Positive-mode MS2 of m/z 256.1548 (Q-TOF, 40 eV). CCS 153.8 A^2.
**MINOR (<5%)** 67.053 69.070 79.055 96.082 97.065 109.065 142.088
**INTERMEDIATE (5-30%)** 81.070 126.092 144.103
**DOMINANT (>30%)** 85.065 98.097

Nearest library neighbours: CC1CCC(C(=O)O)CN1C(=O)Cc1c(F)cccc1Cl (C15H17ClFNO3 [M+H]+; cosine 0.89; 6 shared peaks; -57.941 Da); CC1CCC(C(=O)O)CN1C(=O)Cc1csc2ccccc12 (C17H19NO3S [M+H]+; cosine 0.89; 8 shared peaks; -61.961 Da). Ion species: [M+H]+. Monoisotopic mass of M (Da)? 255.1471. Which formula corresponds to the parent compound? C13H21NO4. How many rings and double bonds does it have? 4. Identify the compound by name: rac-(3R,4R)-3,4-dimethyl-1-(3-methyloxolane-2-carbonyl)pyrrolidine-3-carboxylic acid. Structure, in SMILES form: CC1CCOC1C(=O)N1CC(C)C(C)(C(=O)O)C1.
